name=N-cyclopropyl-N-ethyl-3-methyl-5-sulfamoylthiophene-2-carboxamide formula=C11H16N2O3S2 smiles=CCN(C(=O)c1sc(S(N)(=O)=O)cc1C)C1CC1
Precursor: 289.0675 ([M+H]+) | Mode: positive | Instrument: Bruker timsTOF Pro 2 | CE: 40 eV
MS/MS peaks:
strong (>30%): 186.9525 122.9908 203.9796 94.9961
medium (5-30%): 157.9499 138.9855 140.9472 158.9577 168.9418 77.0033 112.9520 85.0116 130.9626
weak (<5%): 68.9809 112.0220 110.9908 129.9545 114.9675
